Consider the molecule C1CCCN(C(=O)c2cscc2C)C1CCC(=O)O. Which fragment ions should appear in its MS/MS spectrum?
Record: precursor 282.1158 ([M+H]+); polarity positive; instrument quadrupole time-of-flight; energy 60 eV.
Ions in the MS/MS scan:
[68.980 6]
[97.011 71]
[125.006 100]
